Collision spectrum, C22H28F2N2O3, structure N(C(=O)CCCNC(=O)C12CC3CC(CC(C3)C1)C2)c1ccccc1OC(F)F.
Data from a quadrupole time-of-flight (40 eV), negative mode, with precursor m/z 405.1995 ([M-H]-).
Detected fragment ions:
108.045/55% [C6H6NO-] 118.030/100% [C7H4NO-] 158.042/6% [C7H6F2NO-] 178.123/7% [C11H16NO-] 191.143/3% [C13H19O-] 218.154/78% [C14H20NO-] 246.149/91% [C15H20NO2-] 337.192/16% [C21H25N2O2-] 355.202/56% [C21H27N2O3-] 405.200/5% [C22H27F2N2O3-]
CCS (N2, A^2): 205.8
